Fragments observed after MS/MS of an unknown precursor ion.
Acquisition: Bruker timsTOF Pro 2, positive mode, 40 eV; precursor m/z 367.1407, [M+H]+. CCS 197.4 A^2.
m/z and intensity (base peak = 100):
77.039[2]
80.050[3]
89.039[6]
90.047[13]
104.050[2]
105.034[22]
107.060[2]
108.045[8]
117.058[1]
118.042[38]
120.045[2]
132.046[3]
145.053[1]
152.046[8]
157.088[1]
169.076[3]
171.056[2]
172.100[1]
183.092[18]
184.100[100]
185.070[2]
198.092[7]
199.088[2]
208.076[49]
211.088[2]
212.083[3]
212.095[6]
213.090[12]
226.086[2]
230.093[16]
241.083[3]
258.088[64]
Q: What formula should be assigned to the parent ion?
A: C19H19N4O4+
Q: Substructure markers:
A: 105.034 = benzoyl
Q: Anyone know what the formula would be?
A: C19H18N4O4
Q: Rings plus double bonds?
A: 13
Q: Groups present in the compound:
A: amide; phenol; nitro; benzene ring; pyrazole
Q: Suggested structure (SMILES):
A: Cc1nn(Cc2ccc(C(=O)Nc3ccccc3O)cc2)c(C)c1[N+](=O)[O-]
